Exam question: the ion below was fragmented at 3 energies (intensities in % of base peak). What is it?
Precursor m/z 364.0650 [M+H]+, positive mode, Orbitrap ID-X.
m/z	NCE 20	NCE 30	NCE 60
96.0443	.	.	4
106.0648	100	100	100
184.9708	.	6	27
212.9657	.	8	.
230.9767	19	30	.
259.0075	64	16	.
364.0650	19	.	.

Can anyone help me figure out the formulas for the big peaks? 259.0075 C9H12BrN2O2+, 230.9767 C7H8BrN2O2+, 184.9708 C6H6BrN2+, 106.0648 C7H8N+
Determine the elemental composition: C16H18BrN3O2
SMILES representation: CCOC(=O)c1nc(N(C)CCc2ccccn2)ccc1Br
